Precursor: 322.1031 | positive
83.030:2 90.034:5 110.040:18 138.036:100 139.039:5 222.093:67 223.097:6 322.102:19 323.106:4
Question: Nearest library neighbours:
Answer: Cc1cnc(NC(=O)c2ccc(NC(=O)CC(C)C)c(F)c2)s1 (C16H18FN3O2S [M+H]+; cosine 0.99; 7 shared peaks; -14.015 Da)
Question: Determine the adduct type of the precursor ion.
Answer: [M+H]+
Question: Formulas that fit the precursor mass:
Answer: C15H16FN3O2S (+3.4 ppm), C9H18F3N3O4S (-3.7 ppm), C13H20ClNO6 (-6.5 ppm), C10H11N9O4 (+7.5 ppm); 63 CHNOPSFCl formulas within 10 ppm
Question: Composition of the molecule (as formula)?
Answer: C15H16FN3O2S
Question: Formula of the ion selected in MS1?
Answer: C15H17FN3O2S+
Question: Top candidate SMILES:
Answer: CC(C)CC(=O)Nc1ccc(C(=O)Nc2nccs2)cc1F
Question: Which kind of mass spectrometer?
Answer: Bruker timsTOF Pro 2
Question: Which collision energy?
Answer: 20/40/60 eV combined
Question: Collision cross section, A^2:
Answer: 183.3
